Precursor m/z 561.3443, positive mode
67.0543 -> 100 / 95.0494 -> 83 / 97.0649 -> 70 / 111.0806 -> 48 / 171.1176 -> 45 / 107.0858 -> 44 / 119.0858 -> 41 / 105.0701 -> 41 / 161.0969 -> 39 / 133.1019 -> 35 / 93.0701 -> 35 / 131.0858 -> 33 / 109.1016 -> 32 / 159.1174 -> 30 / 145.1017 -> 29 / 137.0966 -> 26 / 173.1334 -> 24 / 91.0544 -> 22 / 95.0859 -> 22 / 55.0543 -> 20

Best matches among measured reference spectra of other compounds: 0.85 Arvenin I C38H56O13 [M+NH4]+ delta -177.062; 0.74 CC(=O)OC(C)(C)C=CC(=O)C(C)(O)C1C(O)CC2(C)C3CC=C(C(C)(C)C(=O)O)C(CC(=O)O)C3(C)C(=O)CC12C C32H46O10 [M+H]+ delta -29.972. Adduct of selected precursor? [M+H]+. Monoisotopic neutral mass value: 560.3349. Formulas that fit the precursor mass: C27H50Cl2N6O2 (-0.4 ppm), C27H51F3O6S (+2.1 ppm), C28H45ClN8O2 (+2.9 ppm), C24H50ClFN4O7 (+3.2 ppm), C32H48O8 (+3.8 ppm); 107 CHNOPSFCl formulas within 5 ppm. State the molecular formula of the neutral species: C32H48O8. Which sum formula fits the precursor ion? C32H49O8+. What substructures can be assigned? ester, ketone, alcohol, steroid-type tetracycle. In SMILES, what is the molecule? CC(=O)OC(C)(C)C=CC(=O)C(C)(O)C1C(O)CC2(C)C3CC=C4C(CC(O)C(O)C4(C)C)C3(C)C(=O)CC12C. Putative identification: CUCURBITACIN Q1. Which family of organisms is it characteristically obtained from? Elaeocarpaceae. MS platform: Orbitrap ID-X. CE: NCE 60%.
